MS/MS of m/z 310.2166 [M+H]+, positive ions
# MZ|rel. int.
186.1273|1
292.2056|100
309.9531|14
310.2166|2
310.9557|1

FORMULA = C21H27NO
RDBE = 9
SMILES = c1c(C)cc(C)cc1C(O)(c1cc(C)cc(C)c1)C1CCCN1
INSTRUMENT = Orbitrap ID-X
COLLISION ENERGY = NCE 20%
